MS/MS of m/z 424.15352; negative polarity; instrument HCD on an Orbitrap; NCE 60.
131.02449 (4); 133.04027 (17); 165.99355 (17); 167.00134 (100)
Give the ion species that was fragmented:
[M-H]-
Mass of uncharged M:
425.1619
Molecular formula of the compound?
C22H24ClN5O2
Formula, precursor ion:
C22H23ClN5O2-
Peak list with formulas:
167.00134 C7H4ClN2O-; 133.04027 C7H5N2O-; 131.02449 C7H3N2O-
Ring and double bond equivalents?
13
SMILES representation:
O=c1[nH]c2ccccc2n1CCCN1CCC(n2c(=O)[nH]c3cc(Cl)ccc32)CC1
Identity:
domperidone
